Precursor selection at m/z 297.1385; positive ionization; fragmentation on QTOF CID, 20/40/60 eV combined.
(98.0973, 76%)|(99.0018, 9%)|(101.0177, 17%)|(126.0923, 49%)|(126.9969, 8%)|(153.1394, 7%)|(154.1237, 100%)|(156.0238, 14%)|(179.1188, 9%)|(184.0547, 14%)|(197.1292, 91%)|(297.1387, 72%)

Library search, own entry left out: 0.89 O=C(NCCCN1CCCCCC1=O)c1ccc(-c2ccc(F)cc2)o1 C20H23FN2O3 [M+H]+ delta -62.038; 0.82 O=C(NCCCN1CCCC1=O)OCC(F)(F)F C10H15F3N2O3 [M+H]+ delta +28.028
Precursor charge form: [M+H]+
Monoisotopic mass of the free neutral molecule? 296.1307
Possible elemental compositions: C14H26Cl2O2 (+0.8 ppm), C13H20N4O2S (+1.8 ppm), C12H24O6S (+6.3 ppm), C16H22FO2P (-9.9 ppm); 27 CHNOPSFCl formulas within 10 ppm
So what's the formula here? C13H20N4O2S
What's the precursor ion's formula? C13H21N4O2S+
Main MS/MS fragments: 197.1292 C10H17N2O2+, 184.0547 C7H10N3OS+, 156.0238 C5H6N3OS+, 154.1237 C9H16NO+, 126.0923 C7H12NO+, 101.0177 C3H5N2S+, 99.0018 C3H3N2S+, 98.0973 C6H12N+
Tentative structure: Cc1nnc(C(=O)NCCCN2CCCCCC2=O)s1
